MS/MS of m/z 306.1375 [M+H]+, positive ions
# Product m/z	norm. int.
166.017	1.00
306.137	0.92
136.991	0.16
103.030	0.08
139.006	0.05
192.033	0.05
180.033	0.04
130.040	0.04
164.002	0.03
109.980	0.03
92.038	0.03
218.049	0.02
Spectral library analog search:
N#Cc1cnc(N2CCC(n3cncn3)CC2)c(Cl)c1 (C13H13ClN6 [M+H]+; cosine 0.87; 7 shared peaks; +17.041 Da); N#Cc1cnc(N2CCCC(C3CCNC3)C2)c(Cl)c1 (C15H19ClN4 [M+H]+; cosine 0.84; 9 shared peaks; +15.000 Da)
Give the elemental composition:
C16H20ClN3O
Which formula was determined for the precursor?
C16H21ClN3O+
Annotated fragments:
192.033 C9H7ClN3+; 166.017 C7H5ClN3+; 139.006 C6H4ClN2+; 136.991 C6H2ClN2+; 103.030 C6H3N2+
What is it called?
5-chloro-6-[4-(oxan-3-yl)piperidin-1-yl]pyridine-3-carbonitrile
Identify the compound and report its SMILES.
C1CC(C2CCCOC2)CCN1c1ncc(C#N)cc1Cl
Instrument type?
Bruker timsTOF Pro 2
CE:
20/40/60 eV combined
Collision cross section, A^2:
176.2
